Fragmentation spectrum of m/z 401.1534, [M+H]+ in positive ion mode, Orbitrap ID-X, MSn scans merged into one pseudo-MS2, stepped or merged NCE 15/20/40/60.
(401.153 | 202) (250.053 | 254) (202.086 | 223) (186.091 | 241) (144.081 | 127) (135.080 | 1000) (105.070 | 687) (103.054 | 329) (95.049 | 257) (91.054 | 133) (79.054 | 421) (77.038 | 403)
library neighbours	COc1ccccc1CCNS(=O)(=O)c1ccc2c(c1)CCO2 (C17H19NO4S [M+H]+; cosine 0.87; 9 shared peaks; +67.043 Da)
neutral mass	400.1457
formula	C21H24N2O4S
fragments	135.080 C9H11O+, 105.070 C8H9+, 103.054 C8H7+, 79.054 C6H7+, 77.038 C6H5+
diagnostic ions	91.054 = benzyl/tropylium, 77.038 = phenyl
smiles	COc1ccccc1CCNS(=O)(=O)c1cc2c3c(c1)CCC(=O)N3CCC2
